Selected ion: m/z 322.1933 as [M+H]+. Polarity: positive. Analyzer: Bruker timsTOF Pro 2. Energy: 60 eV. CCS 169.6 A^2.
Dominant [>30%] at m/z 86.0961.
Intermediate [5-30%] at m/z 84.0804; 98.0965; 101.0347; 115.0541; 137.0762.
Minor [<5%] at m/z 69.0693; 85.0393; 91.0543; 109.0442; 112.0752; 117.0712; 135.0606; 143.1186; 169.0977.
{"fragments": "98.0965 C6H12N+; 86.0961 C5H12N+; 84.0804 C5H10N+", "diagnostic_ions": "91.0543 = benzyl/tropylium; 84.0804 = tetrahydropyridinium (piperidine type)", "formula": "C17H24FN3O2", "smiles": "C1CCCN(C(=O)CNC(=O)NCCc2ccc(F)cc2C)C1"}
